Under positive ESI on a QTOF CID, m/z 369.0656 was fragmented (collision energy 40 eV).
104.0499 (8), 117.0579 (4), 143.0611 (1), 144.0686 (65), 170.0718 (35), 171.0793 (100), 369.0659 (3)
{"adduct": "[M+H]+", "neutral_mass": "368.0579", "formula": "C17H12N4O4S", "fragments": "170.0718 C10H8N3+", "smiles": "O=c1[nH]c2ccc(S(=O)(=O)Nc3cnc(-c4ccccc4)nc3)cc2o1"}
